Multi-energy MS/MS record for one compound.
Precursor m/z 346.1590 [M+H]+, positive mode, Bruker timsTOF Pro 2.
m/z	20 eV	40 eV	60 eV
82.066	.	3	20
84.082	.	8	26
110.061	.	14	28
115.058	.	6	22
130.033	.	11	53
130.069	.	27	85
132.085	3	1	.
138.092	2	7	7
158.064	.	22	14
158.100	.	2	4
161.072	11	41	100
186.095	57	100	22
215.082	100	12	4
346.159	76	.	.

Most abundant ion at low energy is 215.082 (C12H11N2O2+); at high energy it is 161.072 (C9H9N2O+).
1. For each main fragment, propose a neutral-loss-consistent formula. 215.082 C12H11N2O2+; 186.095 C9H16NOS+; 161.072 C9H9N2O+; 158.064 C7H12NOS+; 130.069 C6H12NS+; 130.033 C5H8NOS+; 115.058 C6H11S+; 110.061 C6H8NO+
2. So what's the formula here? C18H23N3O2S
3. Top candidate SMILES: c1nc2c(C)cccc2c(=O)n1CCC(=O)N1CCC(SC)CC1
